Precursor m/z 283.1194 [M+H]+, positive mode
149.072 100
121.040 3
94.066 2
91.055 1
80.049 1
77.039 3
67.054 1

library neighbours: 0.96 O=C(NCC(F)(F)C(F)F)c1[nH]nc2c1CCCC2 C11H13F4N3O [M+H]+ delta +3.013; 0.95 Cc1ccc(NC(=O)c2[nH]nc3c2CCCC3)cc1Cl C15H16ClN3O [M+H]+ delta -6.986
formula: C15H14N4O2
fragments: 149.072 C8H9N2O+, 77.039 C6H5+
smiles: N#Cc1ccc(O)c(NC(=O)c2[nH]nc3c2CCCC3)c1
instrument: Bruker timsTOF Pro 2
collision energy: 20/40/60 eV combined
ccs: 170.5
